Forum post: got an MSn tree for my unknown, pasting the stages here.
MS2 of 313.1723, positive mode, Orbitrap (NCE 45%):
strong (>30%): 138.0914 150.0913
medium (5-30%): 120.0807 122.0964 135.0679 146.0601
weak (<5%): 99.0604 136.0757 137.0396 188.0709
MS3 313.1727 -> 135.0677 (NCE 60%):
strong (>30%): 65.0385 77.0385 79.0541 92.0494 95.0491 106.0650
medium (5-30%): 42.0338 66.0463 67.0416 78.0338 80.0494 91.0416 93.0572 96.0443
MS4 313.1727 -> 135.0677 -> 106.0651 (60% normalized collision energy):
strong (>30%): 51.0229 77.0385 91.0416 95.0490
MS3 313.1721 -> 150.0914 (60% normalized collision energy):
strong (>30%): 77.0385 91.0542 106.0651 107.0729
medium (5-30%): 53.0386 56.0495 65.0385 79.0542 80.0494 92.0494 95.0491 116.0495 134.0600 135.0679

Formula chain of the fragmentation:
C16H23F2N2O2+ -(C8H14F2NO)-> C8H9NO+ -(CHO)-> C7H8N+
C16H23F2N2O2+ -(C7H11F2NO)-> C9H12NO+
Q: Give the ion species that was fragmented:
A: [M+H]+
Q: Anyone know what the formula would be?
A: C16H22F2N2O2
Q: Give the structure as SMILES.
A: COc1nc(C)cc(C)c1CNC(=O)C1CCC(F)(F)CC1
